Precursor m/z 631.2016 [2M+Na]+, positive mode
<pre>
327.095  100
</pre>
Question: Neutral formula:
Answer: C15H16N2O5
Question: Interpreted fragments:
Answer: 327.095 C15H16N2NaO5+
Question: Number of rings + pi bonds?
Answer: 9
Question: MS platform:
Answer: Bruker timsTOF Pro 2
Question: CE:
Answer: 40 eV
Question: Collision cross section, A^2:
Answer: 238.8
